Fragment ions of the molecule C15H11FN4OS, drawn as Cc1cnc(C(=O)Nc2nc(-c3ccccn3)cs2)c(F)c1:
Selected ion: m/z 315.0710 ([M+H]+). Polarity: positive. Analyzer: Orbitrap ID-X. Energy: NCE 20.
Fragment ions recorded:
mz,intensity,formula
112.056,11,C6H7FN+
156.046,5,
204.023,38,C9H6N3OS+
315.072,100,C15H12FN4OS+
